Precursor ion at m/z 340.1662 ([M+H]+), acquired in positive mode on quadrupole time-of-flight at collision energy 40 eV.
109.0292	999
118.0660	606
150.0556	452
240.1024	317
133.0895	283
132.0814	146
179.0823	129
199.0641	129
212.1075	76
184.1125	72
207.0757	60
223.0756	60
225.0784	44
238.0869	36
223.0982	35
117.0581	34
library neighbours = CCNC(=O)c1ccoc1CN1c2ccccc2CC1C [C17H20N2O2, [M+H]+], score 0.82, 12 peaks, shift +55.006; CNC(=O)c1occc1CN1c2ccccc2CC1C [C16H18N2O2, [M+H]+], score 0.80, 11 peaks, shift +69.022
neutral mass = 339.1583
formula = C19H21N3O3
rdbe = 11
smiles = CC1Cc2ccccc2N1Cc1occc1C(=O)N1CCNC(=O)C1
